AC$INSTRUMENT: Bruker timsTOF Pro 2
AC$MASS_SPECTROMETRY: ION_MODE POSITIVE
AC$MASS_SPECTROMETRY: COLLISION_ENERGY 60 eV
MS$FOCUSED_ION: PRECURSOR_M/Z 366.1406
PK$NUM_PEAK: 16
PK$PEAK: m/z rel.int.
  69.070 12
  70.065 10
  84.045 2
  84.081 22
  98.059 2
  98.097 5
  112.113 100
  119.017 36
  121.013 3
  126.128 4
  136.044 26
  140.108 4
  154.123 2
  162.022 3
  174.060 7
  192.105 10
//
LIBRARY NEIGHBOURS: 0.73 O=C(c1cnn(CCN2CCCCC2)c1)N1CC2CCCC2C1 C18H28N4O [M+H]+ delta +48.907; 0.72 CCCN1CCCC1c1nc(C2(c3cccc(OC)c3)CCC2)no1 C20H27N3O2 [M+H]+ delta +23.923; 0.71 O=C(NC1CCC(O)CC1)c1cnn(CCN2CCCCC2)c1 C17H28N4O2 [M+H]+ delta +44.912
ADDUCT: [M+H]+
CANDIDATE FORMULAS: C15H27NO5S2 (+0.7 ppm), C14H25FN3O3PS (-1.4 ppm), C8H22ClF2N9OS (+2.4 ppm); 91 CHNOPSFCl formulas within 10 ppm
FORMULA: C15H27NO5S2
FRAGMENTS: 136.044 C4H10NO2S+, 119.017 C4H7O2S+, 112.113 C7H14N+, 84.081 C5H10N+, 69.070 C5H9+
SMILES: CCCCN(C(=O)CS(=O)(=O)C1CCCC1)C1CCS(=O)(=O)C1
NAME: N-butyl-2-(cyclopentanesulfonyl)-N-(1,1-dioxo-1lambda6-thiolan-3-yl)acetamide
